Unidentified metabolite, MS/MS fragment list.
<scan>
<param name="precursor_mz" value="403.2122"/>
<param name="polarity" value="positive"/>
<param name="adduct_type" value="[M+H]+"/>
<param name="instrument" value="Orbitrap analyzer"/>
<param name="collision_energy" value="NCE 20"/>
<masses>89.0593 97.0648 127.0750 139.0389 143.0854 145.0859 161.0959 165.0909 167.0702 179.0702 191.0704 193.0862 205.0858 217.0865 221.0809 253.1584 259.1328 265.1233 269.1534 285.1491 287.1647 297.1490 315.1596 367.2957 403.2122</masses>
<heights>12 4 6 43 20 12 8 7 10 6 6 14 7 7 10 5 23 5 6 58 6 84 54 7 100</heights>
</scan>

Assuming [M+H]+, what neutral mass results? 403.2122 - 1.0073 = 402.2049 Da.
The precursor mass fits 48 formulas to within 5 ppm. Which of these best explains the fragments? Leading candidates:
C16H30N6O4S 0.0 ppm, 93%
C14H32FN4O6P +1.4 ppm, 71%
C23H30O6 +1.7 ppm, 97%
C19H29F3N4S -3.9 ppm, 70%
C17H31N4O5P +4.3 ppm, 91%
Given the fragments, C23H30O6 is the most plausible formula (+1.7 ppm; RDBE 9).
Main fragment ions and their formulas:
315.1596 C19H23O4+, loss of C4H8O2
297.1490 C19H21O3+, loss of C4H10O3
285.1491 C18H21O3+, loss of C5H10O3
259.1328 C16H19O3+, loss of C7H12O3
139.0389 C7H7O3+, loss of C16H24O3
Name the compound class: Pyranones and derivatives
Solution: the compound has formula C23H30O6 and SMILES COc1cc(C=CC=CC=CC(C)=CC2(C)OC(C)C(C)(O)C2O)oc(=O)c1C.
